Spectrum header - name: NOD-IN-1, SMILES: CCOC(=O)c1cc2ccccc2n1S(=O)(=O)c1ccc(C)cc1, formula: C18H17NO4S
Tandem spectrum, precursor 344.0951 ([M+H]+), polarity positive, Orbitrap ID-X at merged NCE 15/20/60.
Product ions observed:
65.038:80 89.039:81[C7H5+] 91.054:841[C7H7+] 109.065:437 115.042:113[C8H5N+] 116.049:91[C8H6N+] 117.057:24[C8H7N+] 132.044:20[C8H6NO+] 133.052:22[C8H7NO+] 143.037:26 144.045:999[C9H6NO+] 155.016:575[C7H7O2S+] 161.047:825[C9H7NO2+] 179.086:49 189.079:387[C11H11NO2+] 191.073:24 206.097:43 219.069:29 298.054:557[C16H12NO3S+]
